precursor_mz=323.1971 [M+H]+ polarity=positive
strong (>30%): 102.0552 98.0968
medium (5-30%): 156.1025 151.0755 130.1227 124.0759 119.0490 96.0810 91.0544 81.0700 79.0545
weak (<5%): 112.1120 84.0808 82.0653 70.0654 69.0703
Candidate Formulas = C17H26N2O4 (+1.8 ppm), C14H27FN2O5 (-1.8 ppm), C20H25F3 (-3.1 ppm), C15H31O5P (-3.4 ppm), C10H23FN8O3 (+6.5 ppm); 23 CHNOPSFCl formulas within 10 ppm
Formula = C17H26N2O4
Fragments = 156.1025 C8H14NO2+; 151.0755 C9H11O2+; 130.1227 C7H16NO+; 124.0759 C7H10NO+; 98.0968 C6H12N+; 96.0810 C6H10N+; 81.0700 C6H9+; 79.0545 C6H7+
Diagnostic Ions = 91.0544 = benzyl/tropylium
Smiles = COc1cc(CCNC(=O)N2CCCC(OC)CC2)ccc1O
Instrument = Bruker timsTOF Pro 2
Collision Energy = 40 eV
Ccs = 174.3
